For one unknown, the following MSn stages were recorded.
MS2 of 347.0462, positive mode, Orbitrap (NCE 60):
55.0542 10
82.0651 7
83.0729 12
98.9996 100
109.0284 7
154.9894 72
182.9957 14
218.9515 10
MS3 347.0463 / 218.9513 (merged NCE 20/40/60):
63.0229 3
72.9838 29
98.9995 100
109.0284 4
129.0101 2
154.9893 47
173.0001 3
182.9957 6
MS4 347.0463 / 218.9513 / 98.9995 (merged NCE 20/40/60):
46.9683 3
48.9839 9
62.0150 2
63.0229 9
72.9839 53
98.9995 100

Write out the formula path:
C13H16ClN2O5S+, minus C6H12N2O gives C7H4ClO4S+
{"adduct": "[M+H]+", "formula": "C13H15ClN2O5S", "smiles": "NC(=O)C1CCCN(S(=O)(=O)c2ccc(C(=O)O)cc2Cl)C1"}
